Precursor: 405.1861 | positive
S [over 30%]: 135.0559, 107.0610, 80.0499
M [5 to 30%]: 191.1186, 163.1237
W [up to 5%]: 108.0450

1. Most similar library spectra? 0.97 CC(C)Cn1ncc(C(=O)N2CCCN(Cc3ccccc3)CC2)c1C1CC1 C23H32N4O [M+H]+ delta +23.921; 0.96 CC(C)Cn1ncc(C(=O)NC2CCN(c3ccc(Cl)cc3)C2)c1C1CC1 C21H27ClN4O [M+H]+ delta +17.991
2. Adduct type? [M+H]+
3. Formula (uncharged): C21H26ClFN4O
4. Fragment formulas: 191.1186 C11H15N2O+, 135.0559 C7H7N2O+, 80.0499 C5H6N+
5. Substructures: amide, aniline nitrogen, benzene ring, pyrrolidine, pyrazole, aryl fluoride, aryl chloride
6. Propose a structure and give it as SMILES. c1(Cl)ccc(N2CCC(NC(=O)c3cnn(CC(C)C)c3C3CC3)C2)cc1F
7. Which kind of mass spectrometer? Bruker timsTOF Pro 2
8. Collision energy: 60 eV
9. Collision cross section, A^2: 203.8
